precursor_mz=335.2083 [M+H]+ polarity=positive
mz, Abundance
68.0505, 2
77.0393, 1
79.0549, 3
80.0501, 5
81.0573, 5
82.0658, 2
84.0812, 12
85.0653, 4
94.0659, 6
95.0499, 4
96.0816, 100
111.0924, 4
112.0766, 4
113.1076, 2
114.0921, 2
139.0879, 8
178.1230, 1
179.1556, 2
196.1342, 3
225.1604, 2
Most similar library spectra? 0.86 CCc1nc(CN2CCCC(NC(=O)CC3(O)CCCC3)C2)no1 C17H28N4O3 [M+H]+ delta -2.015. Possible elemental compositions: C17H26N4O3 (+1.6 ppm), C15H31N2O4P (-3.4 ppm), C13H22N10O (+9.6 ppm); 21 CHNOPSFCl formulas within 10 ppm. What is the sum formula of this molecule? C17H26N4O3. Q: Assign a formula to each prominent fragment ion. 139.0879 C7H11N2O+; 96.0816 C6H10N+; 95.0499 C6H7O+; 94.0659 C6H8N+; 85.0653 C5H9O+; 84.0812 C5H10N+; 81.0573 C5H7N+; 80.0501 C5H6N+. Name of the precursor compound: N-{1-[(5-cyclopropyl-1,2,4-oxadiazol-3-yl)methyl]piperidin-3-yl}-1-hydroxycyclopentane-1-carboxamide. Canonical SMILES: O=C(NC1CCCN(Cc2noc(C3CC3)n2)C1)C1(O)CCCC1. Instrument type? Bruker timsTOF Pro 2. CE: 60 eV. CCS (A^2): 184.2.
